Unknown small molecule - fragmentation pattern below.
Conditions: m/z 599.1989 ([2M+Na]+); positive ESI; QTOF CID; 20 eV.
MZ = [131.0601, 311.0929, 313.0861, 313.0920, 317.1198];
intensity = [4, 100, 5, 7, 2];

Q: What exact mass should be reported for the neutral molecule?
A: 288.1045
Q: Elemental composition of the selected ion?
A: C28H32N8NaO2S2+
Q: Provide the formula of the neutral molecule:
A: C14H16N4OS
Q: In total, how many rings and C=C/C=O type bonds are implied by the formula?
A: 9
Q: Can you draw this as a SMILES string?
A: CCSc1ccc(NC(=O)NCc2ccccn2)cn1
Q: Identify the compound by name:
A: 3-[6-(ethylsulfanyl)pyridin-3-yl]-1-[(pyridin-2-yl)methyl]urea
